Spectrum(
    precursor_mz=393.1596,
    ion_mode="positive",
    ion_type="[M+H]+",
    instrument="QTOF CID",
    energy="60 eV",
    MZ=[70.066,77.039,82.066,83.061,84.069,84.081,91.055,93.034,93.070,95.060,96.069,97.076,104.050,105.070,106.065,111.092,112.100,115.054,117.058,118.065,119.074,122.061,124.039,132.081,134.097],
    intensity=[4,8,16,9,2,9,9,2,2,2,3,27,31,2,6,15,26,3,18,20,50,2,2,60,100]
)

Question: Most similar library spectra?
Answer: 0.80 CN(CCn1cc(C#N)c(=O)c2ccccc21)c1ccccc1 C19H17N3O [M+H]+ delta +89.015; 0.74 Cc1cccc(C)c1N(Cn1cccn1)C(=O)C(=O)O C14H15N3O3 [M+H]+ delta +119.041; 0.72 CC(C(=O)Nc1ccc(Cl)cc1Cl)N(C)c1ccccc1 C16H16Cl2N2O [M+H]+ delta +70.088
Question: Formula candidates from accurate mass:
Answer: C14H27ClF2N2O6 (-0.6 ppm), C18H24N4O4S (+1.3 ppm), C16H21FN8OS (-5.1 ppm); 129 CHNOPSFCl formulas within 10 ppm
Question: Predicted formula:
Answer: C18H24N4O4S
Question: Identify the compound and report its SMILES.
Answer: CN(CCN1CCN(S(=O)(=O)c2ccc(C(N)=O)o2)CC1)c1ccccc1
